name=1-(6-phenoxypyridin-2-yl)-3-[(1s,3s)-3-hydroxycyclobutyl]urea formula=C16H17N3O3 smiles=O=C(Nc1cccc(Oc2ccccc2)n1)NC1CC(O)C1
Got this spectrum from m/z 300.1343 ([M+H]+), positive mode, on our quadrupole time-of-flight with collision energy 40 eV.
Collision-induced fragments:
above 30% of base peak:
187.0871 [C11H11N2O+] / 170.0610 [C11H8NO+] / 213.0666 [C12H9N2O2+] / 93.0451 [C5H5N2+]
5-30%:
119.0245 [C6H3N2O+] / 142.0656 [C10H8N+] / 185.0720 [C11H9N2O+] / 115.0555
below 5%:
159.0928 [C10H11N2+] / 91.0292 [C5H3N2+]
